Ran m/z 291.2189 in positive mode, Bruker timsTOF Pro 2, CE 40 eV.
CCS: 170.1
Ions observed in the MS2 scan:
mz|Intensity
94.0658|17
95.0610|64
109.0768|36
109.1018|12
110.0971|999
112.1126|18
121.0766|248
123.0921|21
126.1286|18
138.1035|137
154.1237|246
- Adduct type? [M+H]+
- Calculate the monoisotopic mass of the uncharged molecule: 290.2107
- Peak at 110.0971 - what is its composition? C7H12N+
- Lost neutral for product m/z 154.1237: C7H11N3
- Formula: C16H26N4O
- Predicted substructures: amide, secondary amine, piperidine, pyrazole
- Structure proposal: CC(CC(=O)N1CCCc2n[nH]cc2C1)C1CCCNC1
